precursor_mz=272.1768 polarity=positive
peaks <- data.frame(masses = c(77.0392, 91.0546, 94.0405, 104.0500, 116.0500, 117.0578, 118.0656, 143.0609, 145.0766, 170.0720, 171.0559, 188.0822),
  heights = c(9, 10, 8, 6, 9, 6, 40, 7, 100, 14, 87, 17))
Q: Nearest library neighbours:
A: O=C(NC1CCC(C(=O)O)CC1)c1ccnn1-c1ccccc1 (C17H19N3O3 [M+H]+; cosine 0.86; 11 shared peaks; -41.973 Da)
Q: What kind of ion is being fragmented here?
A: [M+H]+
Q: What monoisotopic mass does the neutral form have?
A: 271.1685
Q: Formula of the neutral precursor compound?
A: C16H21N3O
Q: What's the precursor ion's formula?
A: C16H22N3O+
Q: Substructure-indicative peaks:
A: 77.0392 = phenyl
Q: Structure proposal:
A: CC(C)N(C(=O)c1ccnn1-c1ccccc1)C(C)C
Q: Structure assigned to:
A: 1-phenyl-N,N-bis(propan-2-yl)-1H-pyrazole-5-carboxamide
Q: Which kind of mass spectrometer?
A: Bruker timsTOF Pro 2
Q: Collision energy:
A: 40 eV
Q: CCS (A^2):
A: 162.2
